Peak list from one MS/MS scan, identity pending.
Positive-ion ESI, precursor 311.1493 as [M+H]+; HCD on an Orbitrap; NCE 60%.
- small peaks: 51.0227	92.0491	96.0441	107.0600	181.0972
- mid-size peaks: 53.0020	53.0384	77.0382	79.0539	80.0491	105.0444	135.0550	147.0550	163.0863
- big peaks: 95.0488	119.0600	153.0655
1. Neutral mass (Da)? 310.1430
2. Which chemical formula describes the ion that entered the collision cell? C17H19N4O2+
3. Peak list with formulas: 163.0863 C9H11N2O+, 147.0550 C8H7N2O+, 119.0600 C7H7N2+
4. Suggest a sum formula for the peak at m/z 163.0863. C9H11N2O+
5. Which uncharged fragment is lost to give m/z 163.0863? C8H8N2O
6. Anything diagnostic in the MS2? 77.0382 = phenyl
7. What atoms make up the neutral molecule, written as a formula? C17H18N4O2
8. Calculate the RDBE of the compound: 11
9. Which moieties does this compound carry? amide; lactam; benzene ring; pyrazole
10. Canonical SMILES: CCn1nc(C2CC2)cc1C(=O)N1CC(=O)Nc2ccccc21
